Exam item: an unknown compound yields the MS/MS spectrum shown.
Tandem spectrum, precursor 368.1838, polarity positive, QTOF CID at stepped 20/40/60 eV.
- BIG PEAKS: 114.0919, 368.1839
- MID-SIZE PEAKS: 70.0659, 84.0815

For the [M+H]+ case the neutral comes to 368.1838 - 1.0073 = 367.1765 Da.
55 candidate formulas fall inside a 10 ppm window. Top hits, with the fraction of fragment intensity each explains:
C13H24F3N7S -0.2 ppm, 100%
C12H27Cl2N9 -0.3 ppm, 100%
C18H21N7O2 +2.3 ppm, 100%
C22H25NO4 -5.0 ppm, 100%
C17H25N3O6 +6.0 ppm, 100%
Coverage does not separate C18H21N7O2 from C12H27Cl2N9; the formula is C18H21N7O2 (+2.3 ppm, RDBE 12).
Formulas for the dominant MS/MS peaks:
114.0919 C6H12NO+, loss of C12H10N6O
84.0815 C5H10N+, loss of C13H12N6O2
70.0659 C4H8N+, loss of C14H14N6O2
Which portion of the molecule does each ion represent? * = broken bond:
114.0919 *CCN1CCOCC1
The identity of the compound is O=C(Nc1cnn(CCN2CCOCC2)c1)c1ccc(-n2cnnc2)cc1, formula C18H21N7O2.
